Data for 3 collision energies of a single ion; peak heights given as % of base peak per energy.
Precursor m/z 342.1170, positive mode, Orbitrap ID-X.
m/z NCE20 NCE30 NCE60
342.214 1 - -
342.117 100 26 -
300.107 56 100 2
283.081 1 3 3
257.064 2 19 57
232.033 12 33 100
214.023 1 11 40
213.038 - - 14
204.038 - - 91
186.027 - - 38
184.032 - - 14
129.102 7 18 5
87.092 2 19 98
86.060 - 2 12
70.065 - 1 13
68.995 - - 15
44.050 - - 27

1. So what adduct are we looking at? [M+H]+
2. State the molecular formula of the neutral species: C14H14F3N5O2
3. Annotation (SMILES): CC(=O)N1CCN(C(=O)c2cncc3[nH]c(C(F)(F)F)nc23)CC1
